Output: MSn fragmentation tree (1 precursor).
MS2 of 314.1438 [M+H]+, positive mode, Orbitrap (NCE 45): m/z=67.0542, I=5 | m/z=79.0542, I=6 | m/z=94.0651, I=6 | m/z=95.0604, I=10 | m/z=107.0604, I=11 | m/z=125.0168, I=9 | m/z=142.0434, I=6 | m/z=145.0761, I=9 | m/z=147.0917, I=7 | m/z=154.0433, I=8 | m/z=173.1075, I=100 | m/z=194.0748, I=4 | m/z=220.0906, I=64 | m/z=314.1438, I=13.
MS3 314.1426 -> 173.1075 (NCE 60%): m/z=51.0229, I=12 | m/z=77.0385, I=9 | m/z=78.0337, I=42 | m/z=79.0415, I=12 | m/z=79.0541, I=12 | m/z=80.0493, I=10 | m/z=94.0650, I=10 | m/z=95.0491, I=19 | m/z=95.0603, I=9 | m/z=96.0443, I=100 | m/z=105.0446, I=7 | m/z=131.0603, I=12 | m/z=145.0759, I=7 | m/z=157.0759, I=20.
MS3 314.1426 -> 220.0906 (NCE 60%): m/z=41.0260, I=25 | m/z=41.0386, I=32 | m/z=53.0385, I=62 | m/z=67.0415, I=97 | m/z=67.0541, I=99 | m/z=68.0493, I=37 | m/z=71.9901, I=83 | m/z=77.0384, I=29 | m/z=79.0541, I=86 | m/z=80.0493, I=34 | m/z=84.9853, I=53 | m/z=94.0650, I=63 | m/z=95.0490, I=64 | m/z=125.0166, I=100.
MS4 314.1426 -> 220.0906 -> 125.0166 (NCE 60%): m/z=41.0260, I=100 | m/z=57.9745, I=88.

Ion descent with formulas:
C16H20N5S+ -(C5H7N3S)-> C11H13N2+
C16H20N5S+ -(C5H6N2)-> C11H14N3S+ -(C6H9N)-> C5H5N2S+
Formula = C16H19N5S
Smiles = s1c(C2CC2)nnc1N1CCC2CN(c3ccccn3)CC21
Name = 2-[1-(5-cyclopropyl-1,3,4-thiadiazol-2-yl)-octahydropyrrolo[2,3-c]pyrrol-5-yl]pyridine
